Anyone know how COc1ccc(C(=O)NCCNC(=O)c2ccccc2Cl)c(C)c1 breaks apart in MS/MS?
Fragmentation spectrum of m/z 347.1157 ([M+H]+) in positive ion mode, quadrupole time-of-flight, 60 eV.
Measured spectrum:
      m/z   rel_int annotation
  121.065       100    C8H9O+
   91.054        81     C7H7+
  149.060        73   C9H9O2+
   77.039        33     C6H5+
   78.046        17     C6H6+
  106.041        11
   65.038         4
